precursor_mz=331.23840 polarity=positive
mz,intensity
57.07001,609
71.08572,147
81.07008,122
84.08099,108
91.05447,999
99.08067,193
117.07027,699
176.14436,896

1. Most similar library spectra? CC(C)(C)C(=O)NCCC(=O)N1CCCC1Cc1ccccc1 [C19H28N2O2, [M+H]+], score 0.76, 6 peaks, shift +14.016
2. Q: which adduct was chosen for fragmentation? [M+H]+
3. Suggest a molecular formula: C20H30N2O2
4. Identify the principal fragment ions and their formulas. 117.07027 C9H9+, 99.08067 C6H11O+, 91.05447 C7H7+, 71.08572 C5H11+, 57.07001 C4H9+
5. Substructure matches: amide; benzene ring; pyrrolidine
6. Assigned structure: CC(C)(C)CC(=O)NCC(=O)N1CCCC1CCc1ccccc1
7. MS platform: Orbitrap ID-X
8. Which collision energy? NCE 60
